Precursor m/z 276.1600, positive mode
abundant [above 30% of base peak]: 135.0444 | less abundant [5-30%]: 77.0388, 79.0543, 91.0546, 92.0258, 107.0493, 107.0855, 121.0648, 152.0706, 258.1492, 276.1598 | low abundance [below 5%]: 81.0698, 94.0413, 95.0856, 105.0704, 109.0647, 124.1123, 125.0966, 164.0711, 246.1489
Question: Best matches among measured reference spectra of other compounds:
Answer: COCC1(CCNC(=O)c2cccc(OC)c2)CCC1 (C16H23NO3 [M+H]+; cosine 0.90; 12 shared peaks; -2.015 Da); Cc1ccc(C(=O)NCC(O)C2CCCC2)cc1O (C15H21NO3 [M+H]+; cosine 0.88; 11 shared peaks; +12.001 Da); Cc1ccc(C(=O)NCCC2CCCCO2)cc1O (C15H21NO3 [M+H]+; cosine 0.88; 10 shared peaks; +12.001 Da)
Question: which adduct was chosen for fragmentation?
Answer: [M+H]+
Question: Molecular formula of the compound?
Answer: C16H21NO3
Question: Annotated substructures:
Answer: amide, methoxy, benzene ring
Question: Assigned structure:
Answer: COc1cccc(C(=O)NCC2CC23CCOCC3)c1
Question: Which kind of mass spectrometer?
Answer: Bruker timsTOF Pro 2
Question: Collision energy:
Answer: 20/40/60 eV combined
Question: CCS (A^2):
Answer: 164.2
